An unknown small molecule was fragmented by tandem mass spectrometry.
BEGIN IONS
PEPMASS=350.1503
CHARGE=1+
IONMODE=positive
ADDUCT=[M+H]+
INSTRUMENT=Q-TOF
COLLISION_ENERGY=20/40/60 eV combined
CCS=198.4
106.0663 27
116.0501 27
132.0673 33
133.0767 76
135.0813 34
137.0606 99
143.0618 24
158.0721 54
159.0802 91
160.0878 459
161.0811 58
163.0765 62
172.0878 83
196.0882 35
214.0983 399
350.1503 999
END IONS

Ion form [M+H]+; neutral M computed as 350.1503 - 1.0073 = 349.1430.
Neutral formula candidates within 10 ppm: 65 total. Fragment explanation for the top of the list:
C13H19N9OS -0.9 ppm, 94%
C20H19N3O3 +1.1 ppm, 100%
C17H20FN3O4 -2.2 ppm, 100%
C18H24NO4P -3.6 ppm, 95%
C13H16FN9O2 +5.5 ppm, 100%
Coverage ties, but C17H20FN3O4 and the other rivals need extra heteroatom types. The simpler C20H19N3O3 is right (+1.1 ppm; RDBE 13).
Annotated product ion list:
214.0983 C12H12N3O+, loss of C8H8O2
196.0882 C12H10N3+, loss of C8H10O3
172.0878 C10H10N3+, loss of C10H10O3
163.0765 C10H11O2+, loss of C10H9N3O
160.0878 C9H10N3+, loss of C11H10O3
159.0802 C11H11O+, loss of C9H9N3O2
158.0721 C9H8N3+, loss of C11H12O3
137.0606 C8H9O2+, loss of C12H11N3O
135.0813 C9H11O+, loss of C11H9N3O2
Here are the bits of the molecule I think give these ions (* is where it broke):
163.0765 *C1COc2cc(OC)ccc2C1
160.0878 *Nc1ccc(-c2c[nH]cn2)cc1
158.0721 *Nc1ccc(-c2c[nH]cn2)cc1
135.0813 *c1ccc2c(c1)OCC(*)C2
So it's COc1ccc2c(c1)OCC(C(=O)Nc1ccc(-c3c[nH]cn3)cc1)C2, which fits C20H19N3O3.
